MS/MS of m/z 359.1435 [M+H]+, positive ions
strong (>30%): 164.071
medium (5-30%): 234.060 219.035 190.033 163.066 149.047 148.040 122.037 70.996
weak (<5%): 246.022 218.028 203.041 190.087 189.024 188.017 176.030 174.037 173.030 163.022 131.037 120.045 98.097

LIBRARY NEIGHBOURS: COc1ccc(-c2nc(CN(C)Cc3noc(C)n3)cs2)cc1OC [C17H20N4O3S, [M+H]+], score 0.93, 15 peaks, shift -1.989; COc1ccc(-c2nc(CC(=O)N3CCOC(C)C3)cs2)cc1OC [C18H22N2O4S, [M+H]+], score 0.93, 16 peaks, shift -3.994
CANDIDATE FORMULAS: C19H22N2O3S (+3.1 ppm), C16H26ClF3OS (+4.8 ppm), C12H23FN2O9 (-7.1 ppm); 89 CHNOPSFCl formulas within 10 ppm
FORMULA: C19H22N2O3S
FRAGMENTS: 234.060 C12H12NO2S+; 219.035 C11H9NO2S+; 218.028 C11H8NO2S+; 203.041 C11H9NOS+; 190.033 C10H8NOS+; 188.017 C10H6NOS+; 122.037 C7H6O2+; 98.097 C6H12N+
SMILES: C=CCN(C(=O)Cc1csc(-c2ccc(OC)c(OC)c2)n1)C1CC1
INSTRUMENT: Bruker timsTOF Pro 2
COLLISION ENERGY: 60 eV
CCS: 188.5
